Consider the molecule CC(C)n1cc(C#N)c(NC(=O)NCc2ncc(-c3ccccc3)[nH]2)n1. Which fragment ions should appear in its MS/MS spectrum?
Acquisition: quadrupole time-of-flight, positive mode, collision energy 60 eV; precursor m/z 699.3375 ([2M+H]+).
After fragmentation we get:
strong (>30%): 194.104 157.076
medium (5-30%): 152.057
weak (<5%): 195.094 153.055 159.082
